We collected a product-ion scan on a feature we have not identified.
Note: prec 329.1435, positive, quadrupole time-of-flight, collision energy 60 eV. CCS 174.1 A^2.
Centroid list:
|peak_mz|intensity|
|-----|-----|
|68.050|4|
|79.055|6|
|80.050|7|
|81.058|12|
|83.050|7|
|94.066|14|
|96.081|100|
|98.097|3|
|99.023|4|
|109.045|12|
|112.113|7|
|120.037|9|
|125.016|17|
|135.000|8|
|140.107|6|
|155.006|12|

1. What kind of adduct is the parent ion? [M+H]+
2. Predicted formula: C16H22ClFN2O2
3. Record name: N-[1-(3-chloro-2-fluorophenyl)-2-hydroxyethyl]-2-(1-methylpiperidin-4-yl)acetamide
4. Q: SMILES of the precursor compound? CN1CCC(CC(=O)NC(CO)c2cccc(Cl)c2F)CC1
